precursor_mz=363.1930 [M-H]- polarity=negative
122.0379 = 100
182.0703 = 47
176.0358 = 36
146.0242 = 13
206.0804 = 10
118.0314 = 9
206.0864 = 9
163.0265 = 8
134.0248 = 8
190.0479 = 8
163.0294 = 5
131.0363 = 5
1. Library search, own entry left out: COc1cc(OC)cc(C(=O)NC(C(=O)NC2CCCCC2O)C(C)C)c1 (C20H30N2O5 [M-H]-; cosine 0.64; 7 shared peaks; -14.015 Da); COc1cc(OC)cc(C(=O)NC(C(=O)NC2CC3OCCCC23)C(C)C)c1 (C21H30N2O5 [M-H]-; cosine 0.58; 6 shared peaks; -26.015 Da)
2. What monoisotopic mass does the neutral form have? 364.1998
3. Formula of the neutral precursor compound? C19H28N2O5
4. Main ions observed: 182.0703 C8H10N2O3-; 146.0242 C8H4NO2-; 122.0379 C7H6O2-
5. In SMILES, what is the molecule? C(NC(=O)C(NC(=O)c1cc(OC)cc(OC)c1)C(C)C)C1CCCO1
6. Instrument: Bruker timsTOF Pro 2
7. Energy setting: 60 eV
8. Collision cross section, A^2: 191.5
